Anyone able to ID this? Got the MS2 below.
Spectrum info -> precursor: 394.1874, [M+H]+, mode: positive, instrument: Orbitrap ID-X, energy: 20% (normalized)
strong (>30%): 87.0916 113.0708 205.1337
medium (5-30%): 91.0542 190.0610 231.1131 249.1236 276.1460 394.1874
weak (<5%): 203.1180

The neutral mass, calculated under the [M+H]+ assumption, is 394.1874 - 1.0073 = 393.1801 Da.
Even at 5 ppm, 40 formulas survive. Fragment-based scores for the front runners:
C21H23N5O3 +0.1 ppm, 100%
C16H24ClN9O +2.3 ppm, 100%
C18H24FN5O4 -2.8 ppm, 100%
C19H28N3O4P -4.1 ppm, 100%
C20H28ClN3O3 -4.6 ppm, 100%
Equal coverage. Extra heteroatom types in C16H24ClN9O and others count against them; C21H23N5O3 stands (+0.1 ppm, RDBE 13).
The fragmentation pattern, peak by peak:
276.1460 C13H18N5O2+, loss of C8H6O
231.1131 C13H15N2O2+, loss of C8H9N3O
205.1337 C12H17N2O+, loss of C9H7N3O2
190.0610 C9H8N3O2+, loss of C12H16N2O
113.0708 C5H9N2O+, loss of C16H15N3O2
91.0542 C7H7+, loss of C14H17N5O3; benzyl/tropylium
87.0916 C4H11N2+, loss of C17H13N3O3
Structure: Cn1cc(NC(=O)N2CCN(C(=O)Cc3ccccc3)CC2)c(-c2ccco2)n1 (C21H23N5O3).
